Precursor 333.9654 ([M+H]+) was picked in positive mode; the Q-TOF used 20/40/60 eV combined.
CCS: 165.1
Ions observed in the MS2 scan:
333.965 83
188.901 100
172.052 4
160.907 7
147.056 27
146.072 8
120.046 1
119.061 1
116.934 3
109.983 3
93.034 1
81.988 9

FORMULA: C13H8BrN3OS
SMILES: O=C(Nc1ccc2nccnc2c1)c1sccc1Br
